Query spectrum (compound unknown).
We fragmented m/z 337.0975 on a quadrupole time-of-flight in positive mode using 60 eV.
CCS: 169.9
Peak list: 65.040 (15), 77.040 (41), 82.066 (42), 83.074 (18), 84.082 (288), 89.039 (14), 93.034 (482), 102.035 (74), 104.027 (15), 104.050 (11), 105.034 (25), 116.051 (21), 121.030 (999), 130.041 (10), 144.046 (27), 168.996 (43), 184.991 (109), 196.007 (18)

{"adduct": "[M+H]+", "formula": "C14H16N4O4S", "smiles": "O=C(O)c1ccccc1S(=O)(=O)N1CCCC(n2ccnn2)C1", "name": "2-{[3-(1H-1,2,3-triazol-1-yl)piperidin-1-yl]sulfonyl}benzoic acid"}
